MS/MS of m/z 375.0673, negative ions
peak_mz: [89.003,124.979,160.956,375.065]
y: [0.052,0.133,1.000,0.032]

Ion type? [M-H]-
Molecular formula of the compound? C19H18Cl2N2O2
Translate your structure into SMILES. CC(Oc1ccc(Cl)cc1Cl)C(=O)NN=C1CCCc2ccccc21
Which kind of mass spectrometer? Orbitrap ID-X, MSn scans merged into one pseudo-MS2
Which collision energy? merged NCE 15/20/40/60
